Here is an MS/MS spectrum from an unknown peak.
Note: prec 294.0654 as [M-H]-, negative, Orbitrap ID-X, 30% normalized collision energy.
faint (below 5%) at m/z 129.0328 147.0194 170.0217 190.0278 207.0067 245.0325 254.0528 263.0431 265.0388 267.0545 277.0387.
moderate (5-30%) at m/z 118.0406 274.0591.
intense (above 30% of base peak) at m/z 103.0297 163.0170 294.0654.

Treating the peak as [M-H]- leaves a neutral of 294.0654 + 1.0073 = 295.0727 Da.
formula_candidates=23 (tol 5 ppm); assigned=C14H9F4N3; error=-2.0 ppm; rdbe=10
What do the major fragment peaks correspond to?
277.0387 C14H5F4N2-, loss of ammonia (H3N)
274.0591 C14H7F3N3-, loss of hydrogen fluoride (FH)
163.0170 C7H3F4-, loss of C7H5N3
118.0406 C6H4N3-, loss of C8H4F4
103.0297 C6H3N2-, loss of C8H5F4N
Taken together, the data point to N#Cc1ccc(NCc2cc(F)cc(C(F)(F)F)c2)cn1 (C14H9F4N3).
